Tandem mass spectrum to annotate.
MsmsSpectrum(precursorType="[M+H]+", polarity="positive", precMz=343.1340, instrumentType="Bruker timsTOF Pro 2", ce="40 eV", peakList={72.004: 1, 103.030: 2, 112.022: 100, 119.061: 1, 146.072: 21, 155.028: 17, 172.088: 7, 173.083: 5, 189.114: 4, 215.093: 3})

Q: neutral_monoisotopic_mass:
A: 342.1263
Q: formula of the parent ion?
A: C16H19N6OS+
Q: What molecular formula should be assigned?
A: C16H18N6OS
Q: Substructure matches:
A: nitrile, urea, pyridine, piperazine, thiazole
Q: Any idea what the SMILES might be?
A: C1CN(c2cc(C#N)ccn2)CCN1C(=O)NCc1nc(C)cs1
